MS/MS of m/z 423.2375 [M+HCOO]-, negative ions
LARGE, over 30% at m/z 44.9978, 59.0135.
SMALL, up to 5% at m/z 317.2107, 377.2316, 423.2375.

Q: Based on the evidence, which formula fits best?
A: C22H34O5
Q: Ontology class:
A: Lipids and lipid-like molecules > Prenol lipids > Terpene lactones
Q: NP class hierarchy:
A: Terpenoids / Diterpenoids / Labdane diterpenoids
Q: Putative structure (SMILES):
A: CC(=O)OC1CC(C)C(O)(CCC2=CC(=O)OC2)C2(C)CCCC(C)(C)C12
Q: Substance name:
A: vitexilactone
Q: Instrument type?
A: Orbitrap ID-X
Q: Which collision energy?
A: NCE 20
